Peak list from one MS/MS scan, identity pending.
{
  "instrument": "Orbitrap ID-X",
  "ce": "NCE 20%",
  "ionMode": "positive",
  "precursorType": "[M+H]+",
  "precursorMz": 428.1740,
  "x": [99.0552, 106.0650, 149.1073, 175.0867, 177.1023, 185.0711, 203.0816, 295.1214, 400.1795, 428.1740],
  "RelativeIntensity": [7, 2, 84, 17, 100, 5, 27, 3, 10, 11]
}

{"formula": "C23H26ClN3O3", "groups": "lactam, urea, benzene ring, piperazine, aryl chloride", "smiles": "O=C1NCCN(C(=O)NCC2(c3cccc(Cl)c3)CCOCC2)C1c1ccccc1"}
